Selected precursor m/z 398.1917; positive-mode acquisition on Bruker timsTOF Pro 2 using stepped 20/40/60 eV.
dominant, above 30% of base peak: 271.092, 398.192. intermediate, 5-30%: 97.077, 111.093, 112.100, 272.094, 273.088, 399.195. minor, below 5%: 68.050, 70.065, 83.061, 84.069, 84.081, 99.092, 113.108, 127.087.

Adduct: [M+H]+
Neutral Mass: 397.1835
Precursor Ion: C19H29FN3O3S+
Fragments: 271.092 C12H16FN2O2S+; 112.100 C6H12N2+; 97.077 C5H9N2+
Formula: C19H28FN3O3S
Rdbe: 7
Groups: amide, tertiary amine, sulfonamide, benzene ring, piperazine, aryl fluoride
Smiles: CC(C(=O)NC1CCCCC1)N1CCN(S(=O)(=O)c2ccccc2F)CC1
